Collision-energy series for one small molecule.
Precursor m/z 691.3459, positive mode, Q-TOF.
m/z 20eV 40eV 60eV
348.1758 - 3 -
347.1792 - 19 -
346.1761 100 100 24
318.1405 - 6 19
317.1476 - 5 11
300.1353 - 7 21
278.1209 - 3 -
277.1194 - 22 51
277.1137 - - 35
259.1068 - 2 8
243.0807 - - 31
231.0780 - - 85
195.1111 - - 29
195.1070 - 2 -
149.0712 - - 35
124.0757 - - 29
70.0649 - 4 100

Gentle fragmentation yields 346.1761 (C18H24N3O4+) as the main ion, while stronger fragmentation makes 70.0649 (C4H8N+) the main ion.
- What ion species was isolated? [2M+H]+
- Product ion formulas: 346.1761 C18H24N3O4+; 317.1476 C17H21N2O4+; 300.1353 C16H18N3O3+; 231.0780 C12H11N2O3+; 195.1111 C10H15N2O2+; 149.0712 C8H9N2O+; 124.0757 C7H10NO+; 70.0649 C4H8N+
- Proposed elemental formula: C18H23N3O4
- Identify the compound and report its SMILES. CCOC(=O)Nc1cccc(NC(=O)C2CC(=O)N(C3CC3)C2)c1C
